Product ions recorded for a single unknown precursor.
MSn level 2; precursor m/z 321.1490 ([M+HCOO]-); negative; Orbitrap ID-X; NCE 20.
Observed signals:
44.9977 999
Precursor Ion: C13H25N2O5S-
Formula: C12H24N2O3S
Groups: amide; sulfonamide; piperidine
Smiles: CCC1CN(S(=O)(=O)C(C)C)CCC1NC(C)=O
